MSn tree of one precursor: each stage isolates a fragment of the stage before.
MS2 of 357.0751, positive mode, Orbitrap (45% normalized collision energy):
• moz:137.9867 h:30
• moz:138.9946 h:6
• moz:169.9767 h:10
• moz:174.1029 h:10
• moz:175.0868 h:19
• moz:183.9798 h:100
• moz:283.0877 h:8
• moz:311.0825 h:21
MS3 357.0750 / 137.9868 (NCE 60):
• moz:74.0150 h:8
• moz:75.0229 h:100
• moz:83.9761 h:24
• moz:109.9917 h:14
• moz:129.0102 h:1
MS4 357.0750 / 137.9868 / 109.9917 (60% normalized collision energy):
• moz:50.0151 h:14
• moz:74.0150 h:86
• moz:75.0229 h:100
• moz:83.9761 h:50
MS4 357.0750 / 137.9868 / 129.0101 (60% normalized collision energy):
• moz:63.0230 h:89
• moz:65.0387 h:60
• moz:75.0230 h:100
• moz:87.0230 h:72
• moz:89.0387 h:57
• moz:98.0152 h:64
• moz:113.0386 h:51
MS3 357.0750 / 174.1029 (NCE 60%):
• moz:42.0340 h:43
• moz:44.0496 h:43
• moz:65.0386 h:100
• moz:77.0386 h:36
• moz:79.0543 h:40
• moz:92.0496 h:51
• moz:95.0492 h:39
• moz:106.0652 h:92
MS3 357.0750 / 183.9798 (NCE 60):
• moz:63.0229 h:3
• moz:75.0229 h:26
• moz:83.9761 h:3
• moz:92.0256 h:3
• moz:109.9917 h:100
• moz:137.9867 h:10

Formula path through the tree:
C17H14ClN4O3+, minus C10H11N4O2 gives C7H3ClO+, minus CO gives C6H3Cl+
C17H14ClN4O3+, minus C7H2ClNO3 gives C10H12N3+
C17H14ClN4O3+, minus C10H11N3 gives C7H3ClNO3+
1. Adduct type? [M+H]+
2. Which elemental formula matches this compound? C17H13ClN4O3
3. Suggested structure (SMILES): n1c(C)cc(NC(=O)c2cc([N+](=O)[O-])ccc2Cl)n1-c1ccccc1
